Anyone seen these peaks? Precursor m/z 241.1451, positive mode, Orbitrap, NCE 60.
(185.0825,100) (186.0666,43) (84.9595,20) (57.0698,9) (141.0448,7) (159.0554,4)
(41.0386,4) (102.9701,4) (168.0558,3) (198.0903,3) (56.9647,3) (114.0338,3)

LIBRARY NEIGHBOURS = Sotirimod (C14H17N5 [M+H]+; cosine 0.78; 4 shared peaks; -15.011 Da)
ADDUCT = [M+H]+
NEUTRAL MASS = 240.1375
FORMULA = C14H16N4
FRAGMENTS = 198.0903 C11H10N4+, 185.0825 C10H9N4+, 168.0558 C10H6N3+, 57.0698 C4H9+, 41.0386 C3H5+
CLASS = Quinolines and derivatives / Imidazoquinolines
SMILES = CC(C)Cn1cnc2c(N)nc3ccccc3c21
NAME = Imiquimod
